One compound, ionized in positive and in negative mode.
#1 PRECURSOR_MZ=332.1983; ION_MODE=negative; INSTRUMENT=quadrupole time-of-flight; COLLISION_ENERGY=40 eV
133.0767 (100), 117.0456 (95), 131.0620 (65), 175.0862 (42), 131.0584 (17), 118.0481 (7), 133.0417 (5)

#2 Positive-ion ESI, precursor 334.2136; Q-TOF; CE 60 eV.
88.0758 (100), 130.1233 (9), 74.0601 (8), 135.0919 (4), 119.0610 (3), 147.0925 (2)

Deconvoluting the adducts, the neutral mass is 333.2056 from 332.1983 as [M-H]-, 333.2063 from 334.2136 as [M+H]+.
Question: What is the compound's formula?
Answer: C18H27N3O3
Question: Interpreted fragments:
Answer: from the [M+H]+ precursor, 135.0919 C8H11N2+; 130.1233 C7H16NO+; 88.0758 C4H10NO+; 74.0601 C3H8NO+
Question: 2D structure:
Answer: C(=O)(CN(CCO)CCCC)N1c2ccccc2NC(=O)CC1C
